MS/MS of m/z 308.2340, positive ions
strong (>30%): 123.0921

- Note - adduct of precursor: [M+H]+
- Possible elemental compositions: C10H29N9S (+0.2 ppm), C17H29N3O2 (+2.4 ppm), C15H34NO3P (-3.0 ppm); 9 CHNOPSFCl formulas within 10 ppm
- What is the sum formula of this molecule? C17H29N3O2
- Which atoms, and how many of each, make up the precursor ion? C17H30N3O2+
- What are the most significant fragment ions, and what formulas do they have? 123.0921 C7H11N2+
- Does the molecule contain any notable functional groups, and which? ester; tertiary amine; pyrrolidine; pyrazole
- Write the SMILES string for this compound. CCOC(=O)C1(C(C)C)CCN(Cc2c(C)nn(C)c2C)C1
- MS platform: Bruker timsTOF Pro 2
- Which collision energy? 20/40/60 eV combined
- Collision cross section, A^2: 176.5
